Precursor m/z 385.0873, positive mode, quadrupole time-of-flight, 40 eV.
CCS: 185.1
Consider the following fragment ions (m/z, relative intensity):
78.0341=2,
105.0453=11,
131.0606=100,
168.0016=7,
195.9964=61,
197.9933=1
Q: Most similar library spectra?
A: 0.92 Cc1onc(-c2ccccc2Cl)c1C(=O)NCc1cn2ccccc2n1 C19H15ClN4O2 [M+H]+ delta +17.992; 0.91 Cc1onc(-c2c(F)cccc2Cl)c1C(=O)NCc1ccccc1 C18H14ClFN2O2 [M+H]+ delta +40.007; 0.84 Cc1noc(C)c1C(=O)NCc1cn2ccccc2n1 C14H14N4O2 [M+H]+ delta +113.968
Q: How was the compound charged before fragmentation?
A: [M+H]+
Q: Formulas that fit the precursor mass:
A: C10H17ClN6O8 (+1.0 ppm), C19H14ClFN4O2 (+2.8 ppm), C12H8F4N10O (-4.8 ppm); 192 CHNOPSFCl formulas within 10 ppm
Q: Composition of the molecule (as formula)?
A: C19H14ClFN4O2
Q: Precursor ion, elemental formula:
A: C19H15ClFN4O2+
Q: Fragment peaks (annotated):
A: 195.9964 C9H4ClFNO+, 168.0016 C8H4ClFN+, 131.0606 C8H7N2+
Q: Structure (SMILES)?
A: Cc1onc(-c2c(F)cccc2Cl)c1C(=O)NCc1cn2ccccc2n1
